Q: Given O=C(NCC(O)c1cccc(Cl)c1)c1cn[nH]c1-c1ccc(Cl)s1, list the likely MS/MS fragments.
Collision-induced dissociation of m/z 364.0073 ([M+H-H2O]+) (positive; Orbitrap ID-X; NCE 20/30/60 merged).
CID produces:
210.9727 999
183.9617 265
155.9667 159
174.9961 52
154.9714 46
167.9667 38
154.0414 36
364.0079 32
182.9779 31
176.0036 30
